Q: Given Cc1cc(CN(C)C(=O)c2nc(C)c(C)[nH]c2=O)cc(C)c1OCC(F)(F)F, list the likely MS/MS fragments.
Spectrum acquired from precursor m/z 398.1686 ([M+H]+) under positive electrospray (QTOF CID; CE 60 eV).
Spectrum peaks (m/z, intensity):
(77.038 2) C6H5+;(78.046 2);(79.054 4);(91.055 54) C7H7+;(103.054 2) C8H7+;(105.070 14) C8H9+;(106.078 59);(115.054 4) C9H7+;(117.070 3) C9H9+;(119.049 3) C8H7O+;(119.086 5) C9H11+;(133.065 5) C9H9O+;(134.073 94);(217.084 100) C11H12F3O+
CCS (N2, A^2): 190.9
